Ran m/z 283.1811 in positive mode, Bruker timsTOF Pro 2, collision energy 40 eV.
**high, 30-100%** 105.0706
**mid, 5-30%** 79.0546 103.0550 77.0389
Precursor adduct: [M+H]+. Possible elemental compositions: C15H23FN2O2 (-1.9 ppm), C18H22N2O (+2.2 ppm), C13H22F4N2 (+6.8 ppm), C11H19FN8 (+7.6 ppm); 15 CHNOPSFCl formulas within 10 ppm. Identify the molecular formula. C18H22N2O. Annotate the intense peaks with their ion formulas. 105.0706 C8H9+; 103.0550 C8H7+; 79.0546 C6H7+; 77.0389 C6H5+. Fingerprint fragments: 77.0389 = phenyl. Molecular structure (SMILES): c1ccccc1CCNC(=O)N(C)C(C)c1ccccc1.
